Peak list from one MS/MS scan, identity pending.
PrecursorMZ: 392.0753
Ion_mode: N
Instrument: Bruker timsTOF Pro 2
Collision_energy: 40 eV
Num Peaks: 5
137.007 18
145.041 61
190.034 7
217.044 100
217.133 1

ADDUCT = [M-H]-
FORMULA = C17H19N3O4S2
GROUPS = amide, benzene ring, thiazole
SMILES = CC1(NC(=O)Cc2csc(NC(=O)c3ccccc3)n2)CCS(=O)(=O)C1
